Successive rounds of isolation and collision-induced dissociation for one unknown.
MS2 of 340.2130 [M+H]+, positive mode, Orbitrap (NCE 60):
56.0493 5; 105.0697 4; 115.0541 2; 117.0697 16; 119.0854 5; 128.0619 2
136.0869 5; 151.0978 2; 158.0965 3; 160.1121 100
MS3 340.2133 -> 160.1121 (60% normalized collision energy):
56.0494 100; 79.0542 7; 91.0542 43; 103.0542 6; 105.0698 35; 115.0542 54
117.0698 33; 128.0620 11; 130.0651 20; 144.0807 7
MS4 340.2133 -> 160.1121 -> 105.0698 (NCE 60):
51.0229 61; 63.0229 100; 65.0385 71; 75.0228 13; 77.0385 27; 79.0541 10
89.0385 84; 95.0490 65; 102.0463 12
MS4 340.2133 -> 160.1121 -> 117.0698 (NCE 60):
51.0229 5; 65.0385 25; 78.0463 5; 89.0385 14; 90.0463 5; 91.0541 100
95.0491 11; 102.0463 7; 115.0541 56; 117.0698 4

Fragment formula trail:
C19H26N5O+ -(C8H12N4O)-> C11H14N+ -(C3H5N)-> C8H9+
C19H26N5O+ -(C8H12N4O)-> C11H14N+ -(C2H5N)-> C9H9+
FORMULA	C19H25N5O
SMILES	N1(C(C)C(=O)NC2CCCn3nc(C)nc32)CCc2ccccc2C1
